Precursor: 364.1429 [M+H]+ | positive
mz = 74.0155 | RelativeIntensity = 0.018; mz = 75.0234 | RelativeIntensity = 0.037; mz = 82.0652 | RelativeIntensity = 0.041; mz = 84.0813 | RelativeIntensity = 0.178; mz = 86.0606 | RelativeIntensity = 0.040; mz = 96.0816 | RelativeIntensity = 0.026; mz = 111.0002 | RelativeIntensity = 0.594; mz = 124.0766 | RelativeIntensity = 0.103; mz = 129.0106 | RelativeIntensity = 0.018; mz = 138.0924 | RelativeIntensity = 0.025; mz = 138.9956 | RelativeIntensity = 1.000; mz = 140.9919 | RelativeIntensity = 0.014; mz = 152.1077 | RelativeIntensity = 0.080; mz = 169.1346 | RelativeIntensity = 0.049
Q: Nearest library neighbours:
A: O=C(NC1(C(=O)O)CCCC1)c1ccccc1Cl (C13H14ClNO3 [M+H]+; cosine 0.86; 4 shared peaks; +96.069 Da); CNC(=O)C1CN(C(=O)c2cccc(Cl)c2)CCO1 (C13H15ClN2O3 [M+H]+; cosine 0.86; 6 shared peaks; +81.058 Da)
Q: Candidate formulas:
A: C18H22ClN3O3 (+1.8 ppm), C13H27F2NO4S2 (+1.8 ppm), C16H18FN5O4 (+3.7 ppm), C9H27ClN7O2PS (-4.6 ppm), C23H22ClNO (-9.3 ppm); 87 CHNOPSFCl formulas within 10 ppm
Q: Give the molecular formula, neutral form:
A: C18H22ClN3O3
Q: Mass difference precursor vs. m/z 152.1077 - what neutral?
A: C9H9ClN2O2
Q: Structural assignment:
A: O=C(NCC(=O)N1CCC(N2CCCC2=O)CC1)c1cccc(Cl)c1
Q: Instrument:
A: Bruker timsTOF Pro 2
Q: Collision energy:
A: 60 eV
Q: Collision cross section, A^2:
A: 183.5
